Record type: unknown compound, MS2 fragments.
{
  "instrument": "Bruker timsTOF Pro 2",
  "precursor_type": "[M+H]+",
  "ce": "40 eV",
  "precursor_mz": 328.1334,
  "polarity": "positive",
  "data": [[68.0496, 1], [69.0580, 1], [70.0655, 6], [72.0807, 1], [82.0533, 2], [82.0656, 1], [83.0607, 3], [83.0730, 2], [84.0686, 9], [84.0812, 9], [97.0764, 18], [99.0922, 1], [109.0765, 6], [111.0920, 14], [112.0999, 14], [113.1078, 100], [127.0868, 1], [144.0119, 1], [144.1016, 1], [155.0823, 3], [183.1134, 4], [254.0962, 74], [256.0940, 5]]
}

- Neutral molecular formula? C14H21N3O4S
- Which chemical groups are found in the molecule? ester; tertiary amine; sulfonamide; pyridine; piperazine
- Which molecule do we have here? ethyl 2-[4-(pyridine-3-sulfonyl)piperazin-1-yl]propanoate
- Molecular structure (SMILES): CCOC(=O)C(C)N1CCN(S(=O)(=O)c2cccnc2)CC1
